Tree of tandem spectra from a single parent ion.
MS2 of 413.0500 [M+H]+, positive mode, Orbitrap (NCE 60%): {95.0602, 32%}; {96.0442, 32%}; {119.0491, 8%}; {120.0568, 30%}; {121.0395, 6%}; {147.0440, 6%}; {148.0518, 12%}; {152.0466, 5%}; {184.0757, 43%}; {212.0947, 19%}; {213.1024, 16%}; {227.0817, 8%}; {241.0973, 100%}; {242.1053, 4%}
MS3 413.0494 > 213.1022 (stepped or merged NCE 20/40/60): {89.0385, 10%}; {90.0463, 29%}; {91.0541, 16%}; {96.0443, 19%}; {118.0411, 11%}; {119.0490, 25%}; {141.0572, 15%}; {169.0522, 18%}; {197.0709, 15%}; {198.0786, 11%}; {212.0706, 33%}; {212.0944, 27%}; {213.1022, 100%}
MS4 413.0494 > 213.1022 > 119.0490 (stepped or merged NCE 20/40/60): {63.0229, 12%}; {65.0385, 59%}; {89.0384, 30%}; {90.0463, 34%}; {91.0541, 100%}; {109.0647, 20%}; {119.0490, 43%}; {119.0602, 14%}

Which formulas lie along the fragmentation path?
C20H18BrN2O3+ -(C7H5BrO2)-> C13H13N2O+ -(C5H6N2)-> C8H7O+
Formula: C20H17BrN2O3
Smiles: c1ccc(NC(=O)c2ccc(OC)c(COc3ccccc3Br)c2)cn1
